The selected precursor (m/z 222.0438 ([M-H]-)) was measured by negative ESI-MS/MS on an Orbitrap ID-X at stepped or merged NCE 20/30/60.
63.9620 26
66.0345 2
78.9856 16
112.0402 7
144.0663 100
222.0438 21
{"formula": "C7H13NO5S", "fragments": "144.0663 C6H10NO3-, 112.0402 C5H6NO2-, 78.9856 CH3O2S-, 63.9620 O2S-", "groups": "carboxylic acid; methoxy; sulfonamide; pyrrolidine", "smiles": "COC1CC(C(=O)O)N(S(C)(=O)=O)C1", "name": "rac-(2r,4s)-1-methanesulfonyl-4-methoxypyrrolidine-2-carboxylic acid"}
